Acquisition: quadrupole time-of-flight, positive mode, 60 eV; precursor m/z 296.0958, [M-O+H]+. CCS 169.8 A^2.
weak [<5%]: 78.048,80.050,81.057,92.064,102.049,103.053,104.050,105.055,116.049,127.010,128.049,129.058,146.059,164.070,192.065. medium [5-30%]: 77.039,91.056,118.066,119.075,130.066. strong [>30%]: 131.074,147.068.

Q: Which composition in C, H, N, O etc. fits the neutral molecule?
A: C14H17NO5S
Q: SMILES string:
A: c1cccc(C(C)C(=O)N2CCS(=O)(=O)CC2C(=O)O)c1
